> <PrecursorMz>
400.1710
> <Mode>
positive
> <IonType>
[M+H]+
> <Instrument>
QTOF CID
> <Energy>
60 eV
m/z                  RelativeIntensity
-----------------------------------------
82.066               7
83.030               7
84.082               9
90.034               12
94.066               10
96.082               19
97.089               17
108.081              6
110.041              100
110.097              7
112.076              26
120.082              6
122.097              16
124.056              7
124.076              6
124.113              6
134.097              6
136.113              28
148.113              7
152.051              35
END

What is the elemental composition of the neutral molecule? C18H26FN3O4S
Label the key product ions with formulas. 152.051 C8H7FNO+; 136.113 C9H14N+; 112.076 C6H10NO+; 110.041 C6H5FN+; 96.082 C6H10N+
Any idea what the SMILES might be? CC(=O)Nc1cc(S(=O)(=O)N2CCCCC2C2CC(N)CCO2)ccc1F
